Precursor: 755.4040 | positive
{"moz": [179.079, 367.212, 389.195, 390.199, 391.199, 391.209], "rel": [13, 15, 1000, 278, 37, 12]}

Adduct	[2M+Na]+
Formula	C21H26N4O2
Precursor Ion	C42H52N8NaO4+
Instrument	Bruker timsTOF Pro 2
Collision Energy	stepped 20/40/60 eV
Ccs	285.1
